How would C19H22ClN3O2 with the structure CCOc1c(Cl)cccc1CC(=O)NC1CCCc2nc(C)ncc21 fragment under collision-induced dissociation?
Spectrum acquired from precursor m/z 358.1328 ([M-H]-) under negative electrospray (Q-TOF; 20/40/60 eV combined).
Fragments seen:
+++ (over 30%): 140.003	169.042 [C9H10ClO-]	358.133 [C19H21ClN3O2-]. ++ (5 to 30%): 173.047	298.077 [C16H13ClN3O-]	312.090 [C17H15ClN3O-]	330.102 [C17H17ClN3O2-]. + (up to 5%): 107.060 [C6H7N2-]	166.005 [C8H5ClNO-]	166.990 [C8H4ClO2-]	184.016 [C8H7ClNO2-]	188.081 [C10H10N3O-]	212.049 [C10H11ClNO2-].
